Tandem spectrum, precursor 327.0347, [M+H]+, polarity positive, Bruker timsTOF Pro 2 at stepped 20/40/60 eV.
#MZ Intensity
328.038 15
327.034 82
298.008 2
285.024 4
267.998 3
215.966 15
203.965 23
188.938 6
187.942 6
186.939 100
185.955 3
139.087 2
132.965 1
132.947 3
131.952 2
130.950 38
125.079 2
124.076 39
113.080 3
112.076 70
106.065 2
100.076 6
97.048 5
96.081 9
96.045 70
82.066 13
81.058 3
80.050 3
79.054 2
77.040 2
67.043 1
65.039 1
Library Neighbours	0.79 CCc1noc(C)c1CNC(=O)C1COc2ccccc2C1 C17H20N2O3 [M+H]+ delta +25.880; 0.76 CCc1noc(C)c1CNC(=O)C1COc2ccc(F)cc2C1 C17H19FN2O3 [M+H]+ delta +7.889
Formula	C13H15BrN2O3
Smiles	CCc1noc(C)c1CNC(=O)c1cc(C)c(Br)o1
